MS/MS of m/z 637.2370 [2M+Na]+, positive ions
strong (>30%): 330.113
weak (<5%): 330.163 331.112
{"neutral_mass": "307.1242", "formula": "C16H21NO3S", "fragments": "330.113 C16H21NNaO3S+", "instrument": "Bruker timsTOF Pro 2", "collision_energy": "20 eV", "ccs": "243.9"}
